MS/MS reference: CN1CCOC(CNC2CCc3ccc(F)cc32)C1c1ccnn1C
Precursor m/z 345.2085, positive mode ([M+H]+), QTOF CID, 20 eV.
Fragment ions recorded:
(211.1559,100) "C10H19N4O+";(182.1292,77) "C9H16N3O+";(135.0607,72) "C9H8F+";(345.2094,10) "C19H26FN4O+";(125.0716,10) "C6H9N2O+";(194.1287,6) "C10H16N3O+";(129.1030,2) "C6H13N2O+"
Collision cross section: 180.9
